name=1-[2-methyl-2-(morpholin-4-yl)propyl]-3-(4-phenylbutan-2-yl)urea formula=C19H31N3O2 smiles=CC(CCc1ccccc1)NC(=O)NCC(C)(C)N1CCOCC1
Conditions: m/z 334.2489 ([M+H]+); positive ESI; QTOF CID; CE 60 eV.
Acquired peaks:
medium, 5-30%: 72.0815 88.0758 | tall, above 30% of base peak: 91.0547
Collision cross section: 180.2
